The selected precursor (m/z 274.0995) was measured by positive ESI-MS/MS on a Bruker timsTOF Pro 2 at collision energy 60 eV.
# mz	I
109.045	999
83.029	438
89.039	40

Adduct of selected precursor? [M+H]+
Neutral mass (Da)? 273.0914
Elemental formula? C14H12FN3O2
Can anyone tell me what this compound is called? N-[(4-fluorophenyl)methyl]-5-(2-methylfuran-3-yl)-1,3,4-oxadiazol-2-amine
Inferred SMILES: Cc1occc1-c1nnc(NCc2ccc(F)cc2)o1
